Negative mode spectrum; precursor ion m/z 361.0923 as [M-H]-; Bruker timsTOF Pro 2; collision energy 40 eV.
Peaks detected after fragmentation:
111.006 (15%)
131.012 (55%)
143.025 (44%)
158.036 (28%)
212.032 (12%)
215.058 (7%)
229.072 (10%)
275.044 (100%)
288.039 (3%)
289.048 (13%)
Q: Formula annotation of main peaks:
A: 229.072 C11H9N4O2-, 215.058 C10H7N4O2-, 212.032 C13H4F2N-, 158.036 C8H4N3O-, 143.025 C8H3N2O-, 131.012 C6H2F3-, 111.006 C6HF2-
Q: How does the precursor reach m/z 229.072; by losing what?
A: C6H3F3
Q: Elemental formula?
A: C17H13F3N4O2
Q: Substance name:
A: N-{4-[5-(dimethylamino)-1,3,4-oxadiazol-2-yl]phenyl}-3,4,5-trifluorobenzamide
Q: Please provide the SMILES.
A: O=C(Nc1ccc(-c2nnc(N(C)C)o2)cc1)c1cc(F)c(F)c(F)c1
